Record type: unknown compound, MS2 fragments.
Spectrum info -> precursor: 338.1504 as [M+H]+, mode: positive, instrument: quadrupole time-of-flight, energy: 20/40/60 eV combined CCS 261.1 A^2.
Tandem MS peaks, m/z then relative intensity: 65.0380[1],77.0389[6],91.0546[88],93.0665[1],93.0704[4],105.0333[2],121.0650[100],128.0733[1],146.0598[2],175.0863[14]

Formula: C19H19N3O3
Smiles: N(Cc1ccccc1OC)C(=O)NCc1cc(-c2ccccc2)on1
